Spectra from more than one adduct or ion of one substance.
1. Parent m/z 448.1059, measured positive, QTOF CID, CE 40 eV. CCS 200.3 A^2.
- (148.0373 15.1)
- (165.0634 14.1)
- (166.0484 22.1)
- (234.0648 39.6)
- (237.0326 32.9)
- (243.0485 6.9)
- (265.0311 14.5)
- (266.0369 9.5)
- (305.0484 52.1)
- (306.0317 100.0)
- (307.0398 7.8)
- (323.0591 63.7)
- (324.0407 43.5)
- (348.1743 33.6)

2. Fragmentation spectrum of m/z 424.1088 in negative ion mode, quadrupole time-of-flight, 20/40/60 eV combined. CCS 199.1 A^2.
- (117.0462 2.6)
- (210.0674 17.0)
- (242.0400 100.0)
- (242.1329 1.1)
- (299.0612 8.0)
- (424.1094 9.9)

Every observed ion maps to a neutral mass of 425.1167 from 448.1059 as [M+Na]+; 425.1161 from 424.1088 as [M-H]-.
Q: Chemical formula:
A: C20H19N5O4S
Q: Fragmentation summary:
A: from the [M+Na]+ precursor, 323.0591 C16H11N4O2S+; 306.0317 C14H9N3NaO2S+; 266.0369 C12H9N3NaOS+; 165.0634 C6H10N2NaO2+; 148.0373 C6H7NNaO2+
Q: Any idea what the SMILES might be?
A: O=C(CSc1nnc(-c2ccco2)n1-c1ccccc1)NC(=O)CN1CCCC1=O
